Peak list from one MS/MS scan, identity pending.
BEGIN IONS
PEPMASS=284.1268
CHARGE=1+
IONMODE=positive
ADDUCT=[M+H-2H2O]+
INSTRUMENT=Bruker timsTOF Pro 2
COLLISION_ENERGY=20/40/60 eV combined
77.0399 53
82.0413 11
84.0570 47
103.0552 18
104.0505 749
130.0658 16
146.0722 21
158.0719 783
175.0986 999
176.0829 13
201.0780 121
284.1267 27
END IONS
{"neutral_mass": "319.1420", "fragments": "175.0986 C11H13NO+; 158.0719 C11H10O+; 104.0505 C7H6N+", "diagnostic_ions": "77.0399 = phenyl", "formula": "C17H21NO5", "rdbe": "8", "name": "1-{2-[(oxolan-2-yl)methoxy]benzoyl}pyrrolidine-3-carboxylic acid", "smiles": "O=C(c1ccccc1OCC1CCCO1)N1CCC(C(=O)O)C1"}
